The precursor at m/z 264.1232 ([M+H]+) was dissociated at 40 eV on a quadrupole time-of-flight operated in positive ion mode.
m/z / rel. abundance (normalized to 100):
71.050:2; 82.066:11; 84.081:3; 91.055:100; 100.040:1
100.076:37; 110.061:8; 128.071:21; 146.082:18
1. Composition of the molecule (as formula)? C14H17NO4
2. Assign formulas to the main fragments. 146.082 C6H12NO3+; 128.071 C6H10NO2+; 110.061 C6H8NO+; 100.076 C5H10NO+; 91.055 C7H7+; 84.081 C5H10N+; 82.066 C5H8N+
3. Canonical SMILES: c1ccccc1CC(=O)N1CCCC(O)(C(=O)O)C1
